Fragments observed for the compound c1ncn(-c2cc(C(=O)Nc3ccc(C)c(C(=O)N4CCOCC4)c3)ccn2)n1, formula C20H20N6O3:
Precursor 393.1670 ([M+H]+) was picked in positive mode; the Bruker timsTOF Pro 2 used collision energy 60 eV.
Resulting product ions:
77.040 7 C6H5+
79.055 5
118.041 33
145.052 100 C7H5N4+
154.066 7 C11H8N+
169.077 9 C11H9N2+
173.047 76 C8H5N4O+
179.061 8 C12H7N2+
181.077 20 C12H9N2+
196.088 12
206.072 22 C13H8N3+
208.083 13
209.070 41
223.095 7
224.083 13 C13H10N3O+
234.068 28 C14H8N3O+
236.072 6
251.094 17
278.104 6 C15H12N5O+
Collision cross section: 189.7
